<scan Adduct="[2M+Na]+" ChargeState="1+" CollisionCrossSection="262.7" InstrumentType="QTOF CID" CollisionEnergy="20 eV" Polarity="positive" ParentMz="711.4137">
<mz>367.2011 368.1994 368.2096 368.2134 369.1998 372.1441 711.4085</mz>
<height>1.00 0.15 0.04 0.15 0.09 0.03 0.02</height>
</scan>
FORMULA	C17H32N2O3S
